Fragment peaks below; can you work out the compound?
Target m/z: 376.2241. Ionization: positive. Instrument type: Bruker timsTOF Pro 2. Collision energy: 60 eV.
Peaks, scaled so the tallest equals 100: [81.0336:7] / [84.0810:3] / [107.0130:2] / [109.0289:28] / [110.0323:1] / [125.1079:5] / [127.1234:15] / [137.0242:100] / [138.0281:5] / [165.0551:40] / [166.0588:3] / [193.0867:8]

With [M+H]+ as the ion type, we get M = 376.2241 - 1.0073 = 375.2168.
Formula: C20H29N3O4, +2.7 ppm, RDBE 8 (one of 40 candidates at 10 ppm).
Breaking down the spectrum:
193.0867 C11H13O3+, loss of C9H17N3O
165.0551 C9H9O3+, loss of C11H21N3O
127.1234 C7H15N2+, loss of C13H15NO4
125.1079 C7H13N2+, loss of C13H17NO4
81.0336 C5H5O+, loss of C15H25N3O3
Final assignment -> 3,4-diethoxy-N-(2-{octahydropyrrolo[1,2-a]pyrazin-2-yl}-2-oxoethyl)benzamide, C20H29N3O4, CCOc1ccc(C(=O)NCC(=O)N2CCN3CCCC3C2)cc1OCC
